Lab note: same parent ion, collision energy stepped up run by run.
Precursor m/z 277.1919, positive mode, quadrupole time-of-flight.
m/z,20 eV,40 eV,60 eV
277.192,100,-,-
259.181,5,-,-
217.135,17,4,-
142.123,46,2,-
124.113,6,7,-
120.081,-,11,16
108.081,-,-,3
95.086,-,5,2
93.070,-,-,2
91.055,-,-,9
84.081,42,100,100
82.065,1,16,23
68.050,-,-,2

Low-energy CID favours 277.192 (C16H25N2O2+), whereas high-energy CID favours 84.081 (C5H10N+).
1. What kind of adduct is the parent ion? [M+H]+
2. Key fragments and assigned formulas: 217.135 C13H17N2O+; 142.123 C8H16NO+; 120.081 C8H10N+; 84.081 C5H10N+; 82.065 C5H8N+
3. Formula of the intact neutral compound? C16H24N2O2
4. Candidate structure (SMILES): Cc1ccccc1NC(=O)CN1CCCC1CC(C)O
